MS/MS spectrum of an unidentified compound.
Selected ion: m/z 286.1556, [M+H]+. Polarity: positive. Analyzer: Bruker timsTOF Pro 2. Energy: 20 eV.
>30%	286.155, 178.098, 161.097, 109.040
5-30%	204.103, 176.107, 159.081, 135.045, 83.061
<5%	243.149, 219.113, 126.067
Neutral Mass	285.1477
Precursor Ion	C16H20N3O2+
Fragments	178.098 C9H12N3O+, 176.107 C11H14NO+, 161.097 C11H13O+, 109.040 C5H5N2O+, 83.061 C4H7N2+
Formula	C16H19N3O2
Rdbe	9
Groups	methoxy; aniline nitrogen; benzene ring; pyrrolidine
Smiles	COc1ccc(C2CCCN2c2nc(C3CC3)no2)cc1
